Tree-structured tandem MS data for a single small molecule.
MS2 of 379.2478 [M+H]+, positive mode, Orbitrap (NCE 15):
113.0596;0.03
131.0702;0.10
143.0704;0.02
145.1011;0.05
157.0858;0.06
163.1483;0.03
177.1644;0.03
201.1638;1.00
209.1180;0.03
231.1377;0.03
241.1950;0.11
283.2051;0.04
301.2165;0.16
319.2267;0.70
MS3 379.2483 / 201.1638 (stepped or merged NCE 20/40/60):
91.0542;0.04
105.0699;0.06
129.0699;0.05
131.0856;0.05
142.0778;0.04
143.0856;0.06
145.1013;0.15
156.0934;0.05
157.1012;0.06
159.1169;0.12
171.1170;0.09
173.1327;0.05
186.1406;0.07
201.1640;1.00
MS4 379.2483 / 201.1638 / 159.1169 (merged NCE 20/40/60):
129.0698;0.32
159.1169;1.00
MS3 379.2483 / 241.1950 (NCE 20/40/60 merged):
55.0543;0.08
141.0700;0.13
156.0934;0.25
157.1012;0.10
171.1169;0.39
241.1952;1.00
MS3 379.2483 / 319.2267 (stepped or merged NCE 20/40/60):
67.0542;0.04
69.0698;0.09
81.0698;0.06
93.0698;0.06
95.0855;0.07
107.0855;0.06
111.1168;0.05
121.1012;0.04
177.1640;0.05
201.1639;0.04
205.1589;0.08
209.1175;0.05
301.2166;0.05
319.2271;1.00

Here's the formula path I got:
C22H35O5+, minus C7H14O5 gives C15H21+, minus C3H6 gives C12H15+
C22H35O5+, minus C4H10O5 gives C18H25+
C22H35O5+, minus C2H4O2 gives C20H31O3+
FORMULA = C22H34O5
CLASS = Lipids and lipid-like molecules > Prenol lipids > Diterpenoids
SMILES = CC1(C)CCCC2(C)C1CC=C(COC(C)=O)C21CCC(C)(CC(=O)O)O1
NAME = 17-Acetoxygrindelic acid
